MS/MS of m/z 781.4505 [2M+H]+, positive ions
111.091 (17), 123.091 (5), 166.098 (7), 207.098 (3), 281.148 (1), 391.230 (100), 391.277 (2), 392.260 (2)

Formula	C21H28F2N4O
Fragments	391.230 C21H29F2N4O+, 207.098 C13H13F2+, 166.098 C8H12N3O+, 123.091 C7H11N2+, 111.091 C6H11N2+
Smiles	Cc1nn(C)c(C)c1CNC(=O)N1CCC(CCc2ccc(F)cc2F)CC1
Instrument	Bruker timsTOF Pro 2
Collision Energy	stepped 20/40/60 eV
Ccs	289.8
